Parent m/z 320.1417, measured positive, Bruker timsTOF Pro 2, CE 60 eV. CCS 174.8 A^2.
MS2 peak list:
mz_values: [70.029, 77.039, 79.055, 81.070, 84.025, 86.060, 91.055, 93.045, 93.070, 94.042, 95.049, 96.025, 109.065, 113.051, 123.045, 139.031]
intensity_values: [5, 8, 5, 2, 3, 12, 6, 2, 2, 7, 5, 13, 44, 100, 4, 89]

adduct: [M+H]+
formula: C16H18FN3O3
smiles: CCc1ccc(C2COCCN2C(=O)Nc2ccncc2F)o1
name: 3-(5-ethylfuran-2-yl)-N-(3-fluoropyridin-4-yl)morpholine-4-carboxamide
